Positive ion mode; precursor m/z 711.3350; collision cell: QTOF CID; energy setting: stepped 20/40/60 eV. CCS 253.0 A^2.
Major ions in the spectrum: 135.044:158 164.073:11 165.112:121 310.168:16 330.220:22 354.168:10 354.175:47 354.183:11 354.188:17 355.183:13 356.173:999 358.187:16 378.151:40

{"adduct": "[2M+H]+", "formula": "C18H21N5O3", "fragments": "356.173 C18H22N5O3+, 135.044 C8H7O2+", "diagnostic_ions": "135.044 = methylenedioxybenzyl or methoxybenzoyl", "groups": "amide; methoxy; benzene ring", "smiles": "c12nnc(C3CC3)n1CCN(C(=O)CNC(=O)c1cccc(OC)c1)C2"}
